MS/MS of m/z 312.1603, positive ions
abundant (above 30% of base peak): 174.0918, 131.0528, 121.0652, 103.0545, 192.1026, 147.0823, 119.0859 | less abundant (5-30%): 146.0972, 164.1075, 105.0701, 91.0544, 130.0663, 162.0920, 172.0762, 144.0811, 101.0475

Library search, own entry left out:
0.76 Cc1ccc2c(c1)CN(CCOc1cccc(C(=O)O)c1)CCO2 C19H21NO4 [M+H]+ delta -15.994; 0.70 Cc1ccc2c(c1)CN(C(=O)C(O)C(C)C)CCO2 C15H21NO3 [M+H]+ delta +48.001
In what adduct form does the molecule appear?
[M+H]+
Determine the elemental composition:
C19H21NO3
Formula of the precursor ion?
C19H22NO3+
Library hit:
(2S)-2-hydroxy-1-(7-methyl-2,3,4,5-tetrahydro-1,4-benzoxazepin-4-yl)-3-phenylpropan-1-one
What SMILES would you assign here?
Cc1ccc2c(c1)CN(C(=O)C(O)Cc1ccccc1)CCO2
MS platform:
Bruker timsTOF Pro 2
Collision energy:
40 eV
CCS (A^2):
172.9
